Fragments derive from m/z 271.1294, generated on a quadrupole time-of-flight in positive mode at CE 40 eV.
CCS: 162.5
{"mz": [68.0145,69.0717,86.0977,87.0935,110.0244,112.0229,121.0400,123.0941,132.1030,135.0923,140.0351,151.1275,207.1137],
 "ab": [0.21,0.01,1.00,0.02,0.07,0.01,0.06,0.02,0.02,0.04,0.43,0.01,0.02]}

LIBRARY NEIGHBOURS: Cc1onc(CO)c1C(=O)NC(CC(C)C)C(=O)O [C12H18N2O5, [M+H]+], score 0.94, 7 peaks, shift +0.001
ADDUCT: [M+H]+
CANDIDATE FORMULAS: C12H18N2O5 (+2.0 ppm), C10H23O6P (-4.1 ppm), C7H19ClN6O3 (+5.2 ppm), C10H15FN6O2 (-7.1 ppm); 22 CHNOPSFCl formulas within 10 ppm
FORMULA: C12H18N2O5
RDBE: 5
GROUPS: carboxylic acid; amide; alcohol
SMILES: CCCCC(NC(=O)c1c(CO)noc1C)C(=O)O
